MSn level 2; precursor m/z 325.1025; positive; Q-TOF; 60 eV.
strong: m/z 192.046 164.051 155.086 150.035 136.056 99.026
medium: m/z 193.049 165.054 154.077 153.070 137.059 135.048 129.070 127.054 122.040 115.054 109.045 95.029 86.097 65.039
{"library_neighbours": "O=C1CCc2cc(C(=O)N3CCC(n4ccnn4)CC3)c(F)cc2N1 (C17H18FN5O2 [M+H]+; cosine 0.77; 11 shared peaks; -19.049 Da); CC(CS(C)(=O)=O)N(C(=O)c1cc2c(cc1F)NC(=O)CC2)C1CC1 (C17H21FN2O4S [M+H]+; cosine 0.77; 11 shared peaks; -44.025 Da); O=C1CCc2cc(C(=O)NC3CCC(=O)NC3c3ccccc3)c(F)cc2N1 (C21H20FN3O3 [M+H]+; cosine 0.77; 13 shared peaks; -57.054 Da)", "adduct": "[M+H]+", "formula": "C15H17FN2O3S", "groups": "amide; lactam; alcohol; thioether; benzene ring; aryl fluoride", "smiles": "O=C1CCc2cc(C(=O)NCC3(O)CCSC3)c(F)cc2N1"}
